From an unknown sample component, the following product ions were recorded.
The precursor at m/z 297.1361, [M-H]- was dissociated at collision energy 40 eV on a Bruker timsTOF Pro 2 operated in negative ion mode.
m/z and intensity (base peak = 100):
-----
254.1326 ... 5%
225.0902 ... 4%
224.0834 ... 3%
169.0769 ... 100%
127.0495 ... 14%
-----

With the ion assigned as [M-H]-, the free molecule has mass 297.1361 + 1.0073 = 298.1434.
Accurate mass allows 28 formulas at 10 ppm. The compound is C16H18N4O2 (+1.3 ppm, 10 rings plus double bonds).
Working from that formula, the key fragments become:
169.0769 C11H9N2-, loss of C5H8N2O2
127.0495 C5H7N2O2-, loss of C11H10N2
Q: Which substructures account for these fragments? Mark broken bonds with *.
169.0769 *c1cnc(-c2ccccc2)nc1C
127.0495 *C(=O)N(CC)CC(N)=O
Formula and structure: C16H18N4O2; CCN(CC(N)=O)C(=O)c1cnc(-c2ccccc2)nc1C
